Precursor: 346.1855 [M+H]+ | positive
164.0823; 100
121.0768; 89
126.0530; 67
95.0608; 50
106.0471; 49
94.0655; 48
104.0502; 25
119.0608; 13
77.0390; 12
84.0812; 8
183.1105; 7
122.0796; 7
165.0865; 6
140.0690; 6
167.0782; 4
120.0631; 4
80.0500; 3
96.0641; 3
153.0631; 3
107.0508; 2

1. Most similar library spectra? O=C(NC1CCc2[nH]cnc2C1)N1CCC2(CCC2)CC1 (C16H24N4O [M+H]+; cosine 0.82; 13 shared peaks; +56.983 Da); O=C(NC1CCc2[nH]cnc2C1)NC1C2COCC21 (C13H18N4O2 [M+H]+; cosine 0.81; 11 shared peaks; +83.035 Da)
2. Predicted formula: C15H22F3N5O
3. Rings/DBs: 6
4. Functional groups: tertiary amine; urea; piperazine; imidazole; trifluoromethyl
5. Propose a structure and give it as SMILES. CC1CN(C(=O)NC2CCc3[nH]cnc3C2)CCN1CC(F)(F)F
6. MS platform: Bruker timsTOF Pro 2
7. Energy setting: 60 eV
8. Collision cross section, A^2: 182.4
